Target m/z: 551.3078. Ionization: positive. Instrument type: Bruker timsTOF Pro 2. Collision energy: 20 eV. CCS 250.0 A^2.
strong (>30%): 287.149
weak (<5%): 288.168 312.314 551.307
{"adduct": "[2M+Na]+", "formula": "C13H20N4O2", "precursor_ion": "C26H40N8NaO4+"}
